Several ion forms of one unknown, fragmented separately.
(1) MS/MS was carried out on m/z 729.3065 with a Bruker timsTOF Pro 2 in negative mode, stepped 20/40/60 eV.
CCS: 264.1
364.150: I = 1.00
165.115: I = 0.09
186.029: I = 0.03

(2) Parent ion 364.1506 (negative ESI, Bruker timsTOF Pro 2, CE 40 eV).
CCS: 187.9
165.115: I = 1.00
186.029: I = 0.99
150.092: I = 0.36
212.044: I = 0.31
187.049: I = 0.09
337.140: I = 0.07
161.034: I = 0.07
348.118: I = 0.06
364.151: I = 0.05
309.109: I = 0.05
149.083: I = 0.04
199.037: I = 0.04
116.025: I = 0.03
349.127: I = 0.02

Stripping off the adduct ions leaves 365.1569 from 729.3065 as [2M-H]-, 365.1579 from 364.1506 as [M-H]-.
Formula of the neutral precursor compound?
C16H18F3N7
Peak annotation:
from the [2M-H]- precursor, 364.150 C16H17F3N7-, 186.029 C7H3F3N3-, 165.115 C8H13N4-
Structure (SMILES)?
CN(C)c1n[nH]c(C2CCN(c3nc(C(F)(F)F)ccc3C#N)CC2)n1
